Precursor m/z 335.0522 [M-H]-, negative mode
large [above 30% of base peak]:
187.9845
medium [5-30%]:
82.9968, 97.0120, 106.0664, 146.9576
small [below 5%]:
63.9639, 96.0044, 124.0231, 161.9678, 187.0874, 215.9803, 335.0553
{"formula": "C15H16N2O3S2", "rdbe": "9", "smiles": "Cc1ccc(N2CCC(NS(=O)(=O)c3cccs3)C2=O)cc1", "instrument": "Bruker timsTOF Pro 2", "collision_energy": "40 eV", "ccs": "180.6"}
